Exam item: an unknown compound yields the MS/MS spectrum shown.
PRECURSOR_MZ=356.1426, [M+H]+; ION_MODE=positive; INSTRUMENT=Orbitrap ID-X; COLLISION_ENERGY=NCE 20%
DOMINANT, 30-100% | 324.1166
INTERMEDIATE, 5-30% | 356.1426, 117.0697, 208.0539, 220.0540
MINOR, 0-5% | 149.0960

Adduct [M+H]+ -> M = 356.1426 - 1.0073 = 355.1353 Da
We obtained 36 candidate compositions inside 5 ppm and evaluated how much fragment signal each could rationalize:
C11H17N9O5 +0.2 ppm, 100%
C19H21N3O2S -0.4 ppm, 100%
C18H23ClFNO3 +0.8 ppm, 100%
C17H23FNO4P +1.3 ppm, 100%
C16H19F2N3O4 +2.7 ppm, 100%
In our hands C19H21N3O2S and C11H17N9O5 covered the product ions equally; we went with C19H21N3O2S (-0.4 ppm, RDBE 11).
Given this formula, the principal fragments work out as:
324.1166 C18H18N3OS+, loss of methanol (CH4O)
220.0540 C10H10N3OS+, loss of C9H12O
208.0539 C9H10N3OS+, loss of C10H12O
149.0960 C10H13O+, loss of C9H9N3OS
117.0697 C9H9+, loss of C10H13N3O2S
Formula C19H21N3O2S - structure COc1ccc(-c2nc(SCC(Cc3ccccc3)OC)n[nH]2)cc1.
Other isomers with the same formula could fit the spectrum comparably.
